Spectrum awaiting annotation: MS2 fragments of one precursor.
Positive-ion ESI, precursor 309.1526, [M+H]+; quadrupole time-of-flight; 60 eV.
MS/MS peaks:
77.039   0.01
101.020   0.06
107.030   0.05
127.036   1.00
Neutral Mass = 308.1449
Precursor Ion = C15H19F2N4O+
Fragments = 127.036 C7H5F2+, 107.030 C7H4F+
Formula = C15H18F2N4O
Rdbe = 8
Groups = tertiary amine, benzene ring, aryl fluoride
Smiles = CN(C)c1noc(CN(Cc2ccc(F)cc2F)C2CC2)n1
